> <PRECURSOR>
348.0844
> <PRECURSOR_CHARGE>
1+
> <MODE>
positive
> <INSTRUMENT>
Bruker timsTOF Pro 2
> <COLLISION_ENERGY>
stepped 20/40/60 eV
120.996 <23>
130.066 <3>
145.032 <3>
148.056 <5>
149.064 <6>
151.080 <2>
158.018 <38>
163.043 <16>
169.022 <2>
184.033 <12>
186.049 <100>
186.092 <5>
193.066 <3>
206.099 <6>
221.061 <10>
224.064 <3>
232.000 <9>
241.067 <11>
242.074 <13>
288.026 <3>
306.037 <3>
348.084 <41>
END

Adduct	[M+H]+
Formula	C15H19ClFNO3S
Smiles	CC(C)S(=O)(=O)C(C)C(=O)N1CCCc2cc(Cl)cc(F)c21
Name	1-(6-chloro-8-fluoro-1,2,3,4-tetrahydroquinolin-1-yl)-2-(propane-2-sulfonyl)propan-1-one
